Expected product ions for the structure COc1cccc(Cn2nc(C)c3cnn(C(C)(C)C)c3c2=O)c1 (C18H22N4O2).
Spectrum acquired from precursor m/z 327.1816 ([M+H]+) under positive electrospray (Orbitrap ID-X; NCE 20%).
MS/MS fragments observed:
m/z 121.0646: 14%, 163.0612: 11%, 271.1190: 100%, 327.1811: 11%
